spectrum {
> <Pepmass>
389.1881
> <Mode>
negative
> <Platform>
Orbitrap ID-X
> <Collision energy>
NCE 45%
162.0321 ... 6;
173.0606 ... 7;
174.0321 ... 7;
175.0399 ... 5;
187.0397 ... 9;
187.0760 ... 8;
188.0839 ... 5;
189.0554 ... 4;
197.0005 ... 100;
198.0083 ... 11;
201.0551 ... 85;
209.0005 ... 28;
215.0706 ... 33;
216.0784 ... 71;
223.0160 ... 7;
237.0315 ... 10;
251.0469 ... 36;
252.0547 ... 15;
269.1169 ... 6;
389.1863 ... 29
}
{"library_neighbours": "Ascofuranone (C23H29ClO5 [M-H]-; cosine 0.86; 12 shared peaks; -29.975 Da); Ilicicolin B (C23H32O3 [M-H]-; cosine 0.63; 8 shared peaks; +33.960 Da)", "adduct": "[M-H]-", "formula": "C23H31ClO3", "fragments": "216.0784 C13H12O3-, 201.0551 C12H9O3-, 197.0005 C9H6ClO3-", "class": "Lipids and lipid-like molecules > Prenol lipids > Sesquiterpenoids", "name": "Ilicicolin A", "smiles": "CC(C)=CCCC(C)=CCCC(C)=CCc1c(O)c(Cl)c(C)c(C=O)c1O"}
